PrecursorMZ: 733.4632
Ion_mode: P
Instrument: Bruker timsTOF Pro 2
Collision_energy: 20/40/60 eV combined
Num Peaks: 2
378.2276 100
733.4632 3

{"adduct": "[2M+Na]+", "formula": "C20H29N5O"}
